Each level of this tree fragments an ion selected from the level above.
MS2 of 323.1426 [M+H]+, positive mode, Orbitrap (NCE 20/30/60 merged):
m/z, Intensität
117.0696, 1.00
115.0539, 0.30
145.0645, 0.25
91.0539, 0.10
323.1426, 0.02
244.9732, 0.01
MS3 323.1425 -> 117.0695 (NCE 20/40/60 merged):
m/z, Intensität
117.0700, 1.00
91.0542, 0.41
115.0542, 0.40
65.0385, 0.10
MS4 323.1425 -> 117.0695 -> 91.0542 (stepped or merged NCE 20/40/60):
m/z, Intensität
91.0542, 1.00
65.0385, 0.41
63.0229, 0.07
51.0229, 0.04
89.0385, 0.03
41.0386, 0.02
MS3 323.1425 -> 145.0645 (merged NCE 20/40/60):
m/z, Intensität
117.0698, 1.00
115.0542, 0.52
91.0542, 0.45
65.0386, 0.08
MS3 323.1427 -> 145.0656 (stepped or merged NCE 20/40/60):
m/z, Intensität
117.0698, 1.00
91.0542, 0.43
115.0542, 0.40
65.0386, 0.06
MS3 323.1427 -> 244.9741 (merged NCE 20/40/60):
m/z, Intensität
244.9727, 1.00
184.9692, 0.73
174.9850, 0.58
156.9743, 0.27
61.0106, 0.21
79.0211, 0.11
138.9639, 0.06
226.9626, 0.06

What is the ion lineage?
C16H23N2O3S+ -(C7H14N2O3S)-> C9H9+ -(C2H2)-> C7H7+
C16H23N2O3S+ -(C6H14N2O2S)-> C10H9O+
C16H23N2O3S+ -(C6H14N2O2S)-> C10H9O+
Formula	C16H22N2O3S
Smiles	CCS(=O)(=O)N1CCN(C(=O)C2(c3ccccc3)CC2)CC1
